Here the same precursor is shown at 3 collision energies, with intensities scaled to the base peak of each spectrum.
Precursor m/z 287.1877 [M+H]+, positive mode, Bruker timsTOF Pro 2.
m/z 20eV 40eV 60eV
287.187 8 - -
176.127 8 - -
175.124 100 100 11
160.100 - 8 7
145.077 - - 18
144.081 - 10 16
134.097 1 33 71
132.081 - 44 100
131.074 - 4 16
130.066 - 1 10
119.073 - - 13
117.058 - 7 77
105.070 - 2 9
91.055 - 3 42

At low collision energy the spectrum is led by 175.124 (C11H15N2+); at high energy, 132.081 (C9H10N+) takes over.
{"fragments": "175.124 C11H15N2+; 145.077 C9H9N2+; 144.081 C10H10N+; 134.097 C9H12N+; 132.081 C9H10N+; 131.074 C9H9N+; 119.073 C8H9N+; 117.058 C8H7N+", "formula": "C16H22N4O", "smiles": "CC(C)c1nnc(CN2CCN(C)c3ccccc3C2)o1"}
